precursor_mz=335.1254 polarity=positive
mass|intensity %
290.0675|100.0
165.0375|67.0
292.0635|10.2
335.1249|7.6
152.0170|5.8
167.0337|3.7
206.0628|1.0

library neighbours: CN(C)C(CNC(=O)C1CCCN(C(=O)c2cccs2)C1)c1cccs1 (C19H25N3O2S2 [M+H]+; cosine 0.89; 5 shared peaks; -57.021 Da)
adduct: [M+H]+
formula: C17H22N2OS2
precursor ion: C17H23N2OS2+
fragments: 290.0675 C15H16NOS2+; 165.0375 C9H9OS+; 152.0170 C7H6NOS+
neutral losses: C2H7N (dimethylamine or ethylamine) to 290.0675
smiles: CN(C)C(CNC(=O)c1csc2c1CCCC2)c1cccs1
instrument: Bruker timsTOF Pro 2
collision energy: 20 eV
ccs: 182.1
